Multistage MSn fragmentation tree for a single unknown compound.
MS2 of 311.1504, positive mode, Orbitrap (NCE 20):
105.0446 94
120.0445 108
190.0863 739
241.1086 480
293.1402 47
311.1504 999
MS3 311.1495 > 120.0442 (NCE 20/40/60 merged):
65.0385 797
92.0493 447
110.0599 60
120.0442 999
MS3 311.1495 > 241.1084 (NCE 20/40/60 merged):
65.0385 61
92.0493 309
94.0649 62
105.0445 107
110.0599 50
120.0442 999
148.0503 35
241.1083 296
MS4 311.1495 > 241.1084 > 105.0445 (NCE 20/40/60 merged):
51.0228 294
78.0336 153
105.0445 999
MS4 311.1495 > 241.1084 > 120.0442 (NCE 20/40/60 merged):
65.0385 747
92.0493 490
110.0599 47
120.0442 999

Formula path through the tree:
C17H19N4O2+ -(C10H13N3O)-> C7H6NO+
C17H19N4O2+ -(C4H6O)-> C13H13N4O+ -(C7H8N2O)-> C6H5N2+
C17H19N4O2+ -(C4H6O)-> C13H13N4O+ -(C6H7N3)-> C7H6NO+
Question: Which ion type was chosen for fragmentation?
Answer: [M+H]+
Question: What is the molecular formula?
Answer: C17H18N4O2
Question: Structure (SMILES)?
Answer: CCCC(=O)Nc1ccc(C(=O)NN=Cc2cccnc2)cc1
